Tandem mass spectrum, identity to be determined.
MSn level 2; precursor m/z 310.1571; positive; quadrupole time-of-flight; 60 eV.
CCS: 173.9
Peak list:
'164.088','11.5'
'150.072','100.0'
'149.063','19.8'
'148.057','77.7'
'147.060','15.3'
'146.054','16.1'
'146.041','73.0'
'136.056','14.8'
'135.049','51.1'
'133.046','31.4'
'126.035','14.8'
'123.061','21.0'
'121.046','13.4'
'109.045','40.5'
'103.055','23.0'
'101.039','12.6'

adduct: [M+H]+
formula: C15H20FN3O3
smiles: CNC(=O)NC(=O)C(C)N1CCOC(c2cccc(F)c2)C1
name: 1-{2-[2-(3-fluorophenyl)morpholin-4-yl]propanoyl}-3-methylurea
